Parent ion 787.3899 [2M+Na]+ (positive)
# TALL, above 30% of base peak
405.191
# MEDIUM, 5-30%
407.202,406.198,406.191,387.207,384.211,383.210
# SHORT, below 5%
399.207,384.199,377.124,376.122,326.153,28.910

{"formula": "C21H26N4O3", "instrument": "Bruker timsTOF Pro 2", "collision_energy": "20/40/60 eV combined", "ccs": "275.8"}
